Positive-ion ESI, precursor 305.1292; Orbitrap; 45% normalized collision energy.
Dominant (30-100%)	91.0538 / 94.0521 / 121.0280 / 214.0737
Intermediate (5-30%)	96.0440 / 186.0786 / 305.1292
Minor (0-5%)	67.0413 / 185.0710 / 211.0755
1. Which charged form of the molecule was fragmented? [M+H]+
2. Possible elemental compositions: C11H18ClFN6O (+1.5 ppm), C19H16N2O2 (+2.5 ppm), C11H17F5N2O2 (+3.0 ppm), C9H14F2N8O2 (+3.8 ppm), C9H23ClFN4O2P (-3.9 ppm); 22 CHNOPSFCl formulas within 5 ppm
3. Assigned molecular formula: C19H16N2O2
4. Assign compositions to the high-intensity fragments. 214.0737 C12H10N2O2+, 186.0786 C11H10N2O+, 121.0280 C7H5O2+, 94.0521 C5H6N2+, 91.0538 C7H7+
5. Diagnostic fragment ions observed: 91.0538 = benzyl/tropylium
6. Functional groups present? amide, benzene ring, pyridine
7. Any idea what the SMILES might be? O=C(Nc1cccnc1)c1ccc(OCc2ccccc2)cc1
